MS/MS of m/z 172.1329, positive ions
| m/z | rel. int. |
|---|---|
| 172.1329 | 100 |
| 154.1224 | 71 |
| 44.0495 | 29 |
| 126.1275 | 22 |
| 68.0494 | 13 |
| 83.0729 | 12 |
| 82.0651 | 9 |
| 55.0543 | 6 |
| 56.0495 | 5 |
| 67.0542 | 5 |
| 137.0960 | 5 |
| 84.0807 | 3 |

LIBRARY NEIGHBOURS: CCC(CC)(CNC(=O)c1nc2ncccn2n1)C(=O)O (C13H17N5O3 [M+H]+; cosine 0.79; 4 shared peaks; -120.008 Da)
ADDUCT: [M+H]+
NEUTRAL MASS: 171.1259
FORMULA: C9H17NO2
PRECURSOR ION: C9H18NO2+
FRAGMENTS: 154.1224 C9H16NO+; 126.1275 C8H16N+; 83.0729 C5H9N+; 82.0651 C5H8N+; 68.0494 C4H6N+; 56.0495 C3H6N+; 55.0543 C4H7+; 44.0495 C2H6N+
GROUPS: carboxylic acid; secondary amine; piperidine
SMILES: CC(C)(C(=O)O)C1CCCNC1
INSTRUMENT: Orbitrap ID-X, MSn scans merged into one pseudo-MS2
COLLISION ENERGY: stepped or merged NCE 20/30/40/60
